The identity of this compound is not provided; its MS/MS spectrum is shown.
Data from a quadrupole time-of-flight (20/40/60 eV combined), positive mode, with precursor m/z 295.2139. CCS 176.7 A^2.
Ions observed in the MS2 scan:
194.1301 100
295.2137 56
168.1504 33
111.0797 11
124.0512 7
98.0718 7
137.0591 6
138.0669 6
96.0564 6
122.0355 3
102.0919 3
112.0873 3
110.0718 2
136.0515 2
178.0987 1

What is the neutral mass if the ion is [M+H]+? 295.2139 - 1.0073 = 294.2066 Da.
Candidate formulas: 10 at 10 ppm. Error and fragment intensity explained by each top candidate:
C8H26N10S +1.2 ppm, 79%
C13H31N2O3P -2.1 ppm, 91%
C15H26N4O2 +3.6 ppm, 100%
C8H23FN10O +8.8 ppm, 72%
Top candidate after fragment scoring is C15H26N4O2 at +3.6 ppm with RDBE 5.
Interpreting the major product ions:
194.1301 C10H16N3O+, loss of C5H11NO
168.1504 C9H18N3+, loss of C6H9NO2
138.0669 C6H8N3O+, loss of C9H19NO
124.0512 C5H6N3O+, loss of C10H21NO
122.0355 C5H4N3O+, loss of C10H23NO
112.0873 C5H10N3+, loss of C10H17NO2
102.0919 C5H12NO+, loss of C10H15N3O
98.0718 C4H8N3+, loss of C11H19NO2
96.0564 C4H6N3+, loss of C11H21NO2
The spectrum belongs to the C15H26N4O2 compound Cn1nc(CC(C)(C)C)cc1NC(=O)NCC1CCCO1.
